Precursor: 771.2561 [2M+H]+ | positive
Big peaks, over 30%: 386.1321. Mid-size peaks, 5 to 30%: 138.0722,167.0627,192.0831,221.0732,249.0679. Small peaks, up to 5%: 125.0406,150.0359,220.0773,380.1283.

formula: C20H17F2N3O3
precursor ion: C40H35F4N6O6+
smiles: N1(c2ccc(F)c(C)c2)CC(c2nc(COc3ccc(F)cc3)no2)CC1=O
instrument: Bruker timsTOF Pro 2
collision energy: stepped 20/40/60 eV
ccs: 258.1
